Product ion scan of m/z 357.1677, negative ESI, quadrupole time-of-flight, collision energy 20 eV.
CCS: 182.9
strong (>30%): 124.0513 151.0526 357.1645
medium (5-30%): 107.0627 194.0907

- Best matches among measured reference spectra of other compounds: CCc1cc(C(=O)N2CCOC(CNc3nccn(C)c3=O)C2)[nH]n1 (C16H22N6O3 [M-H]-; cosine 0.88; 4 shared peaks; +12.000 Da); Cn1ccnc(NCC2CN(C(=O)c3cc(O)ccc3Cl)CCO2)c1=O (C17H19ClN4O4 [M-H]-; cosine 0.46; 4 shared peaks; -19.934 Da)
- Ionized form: [M-H]-
- Which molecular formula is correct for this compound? C17H22N6O3
- Fragment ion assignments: 151.0526 C7H7N2O2-, 124.0513 C5H6N3O-, 107.0627 C6H7N2-
- SMILES: Cn1ccnc(NCC2CN(C(=O)c3n[nH]c4c3CCC4)CCO2)c1=O
